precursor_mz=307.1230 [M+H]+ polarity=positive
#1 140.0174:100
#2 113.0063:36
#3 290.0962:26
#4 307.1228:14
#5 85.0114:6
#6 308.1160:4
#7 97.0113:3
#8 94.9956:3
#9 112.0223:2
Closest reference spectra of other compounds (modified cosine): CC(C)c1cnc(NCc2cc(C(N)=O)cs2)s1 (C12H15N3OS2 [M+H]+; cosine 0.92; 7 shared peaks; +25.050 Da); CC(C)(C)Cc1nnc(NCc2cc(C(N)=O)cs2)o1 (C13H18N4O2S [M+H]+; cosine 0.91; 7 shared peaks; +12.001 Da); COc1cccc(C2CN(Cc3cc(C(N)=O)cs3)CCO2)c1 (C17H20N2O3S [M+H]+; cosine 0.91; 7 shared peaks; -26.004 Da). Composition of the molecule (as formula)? C14H18N4O2S. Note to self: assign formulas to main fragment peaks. 290.0962 C14H16N3O2S+; 140.0174 C6H6NOS+; 113.0063 C5H5OS+. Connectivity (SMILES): NC(=O)c1csc(CNc2nnc(CC3CCCC3)o2)c1. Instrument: Bruker timsTOF Pro 2. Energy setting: 20/40/60 eV combined. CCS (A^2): 177.6.
